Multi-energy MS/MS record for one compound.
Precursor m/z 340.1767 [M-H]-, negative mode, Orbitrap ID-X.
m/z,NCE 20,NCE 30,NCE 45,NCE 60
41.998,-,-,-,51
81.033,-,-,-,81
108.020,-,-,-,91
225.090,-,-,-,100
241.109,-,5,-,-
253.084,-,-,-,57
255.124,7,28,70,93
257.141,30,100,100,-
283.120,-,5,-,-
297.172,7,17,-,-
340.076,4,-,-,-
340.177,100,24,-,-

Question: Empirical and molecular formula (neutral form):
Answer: C18H23N5O2
Question: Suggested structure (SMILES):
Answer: CNCc1c(C)cc(C(=O)Nc2cn[nH]c2C(=O)NC2CC2)cc1C
